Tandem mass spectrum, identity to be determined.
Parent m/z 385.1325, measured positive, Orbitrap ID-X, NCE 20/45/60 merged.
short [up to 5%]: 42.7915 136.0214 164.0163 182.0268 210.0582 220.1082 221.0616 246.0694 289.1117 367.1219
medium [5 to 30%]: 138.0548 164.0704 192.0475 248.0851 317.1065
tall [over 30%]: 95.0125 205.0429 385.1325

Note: [M+H]+ assumed; M = 385.1325 - 1.0073 = 384.1252 Da.
5 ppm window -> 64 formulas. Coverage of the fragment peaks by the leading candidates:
C19H20N4O3S -1.0 ppm, 99%
C14H21ClN8OS +1.2 ppm, 99%
C13H21N8O2PS +1.7 ppm, 99%
Rather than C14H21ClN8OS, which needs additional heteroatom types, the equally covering C19H20N4O3S is selected (-1.0 ppm, RDBE 12).
Identify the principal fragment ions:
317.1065 C15H17N4O2S+, loss of C4H4O
248.0851 C12H14N3OS+, loss of C7H7NO2
205.0429 C10H9N2OS+, loss of C9H12N2O2
138.0548 C7H8NO2+, loss of C12H13N3OS
95.0125 C5H3O2+, loss of C14H18N4OS
So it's Cn1c(N2CCN(C(=O)c3ccco3)CC2)nc2sc3c(c2c1=O)CCC3, which fits C19H20N4O3S.
